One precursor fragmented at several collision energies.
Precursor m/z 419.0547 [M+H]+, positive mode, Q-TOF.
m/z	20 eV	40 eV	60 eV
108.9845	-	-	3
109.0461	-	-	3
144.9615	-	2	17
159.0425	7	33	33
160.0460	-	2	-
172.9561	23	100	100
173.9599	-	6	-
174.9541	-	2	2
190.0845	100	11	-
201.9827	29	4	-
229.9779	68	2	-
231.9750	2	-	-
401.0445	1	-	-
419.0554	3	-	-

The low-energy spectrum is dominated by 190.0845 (C9H11F3N+), the high-energy spectrum by 172.9561 (C7H3Cl2O+).
{"formula": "C18H15Cl2F3N2O2", "smiles": "CN(Cc1ccc(C(F)(F)F)cc1)C(=O)CNC(=O)c1ccc(Cl)cc1Cl"}
